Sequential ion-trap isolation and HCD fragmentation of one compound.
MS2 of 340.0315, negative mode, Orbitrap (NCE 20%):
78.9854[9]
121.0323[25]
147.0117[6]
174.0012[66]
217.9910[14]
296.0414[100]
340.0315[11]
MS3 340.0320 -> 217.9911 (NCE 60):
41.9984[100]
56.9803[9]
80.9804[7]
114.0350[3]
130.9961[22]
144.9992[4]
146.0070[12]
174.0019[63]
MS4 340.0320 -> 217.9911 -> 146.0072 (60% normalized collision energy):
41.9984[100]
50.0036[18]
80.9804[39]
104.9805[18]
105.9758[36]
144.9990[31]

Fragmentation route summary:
C14H14NO5S2- -(C4H10O2S)-> C10H4NO3S- -(C2O3)-> C8H4NS-
Question: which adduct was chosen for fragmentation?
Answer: [M-H]-
Question: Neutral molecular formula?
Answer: C14H15NO5S2
Question: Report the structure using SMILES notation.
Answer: CC(C)S(=O)(=O)CC(=O)Nc1ccc2sc(C(=O)O)cc2c1
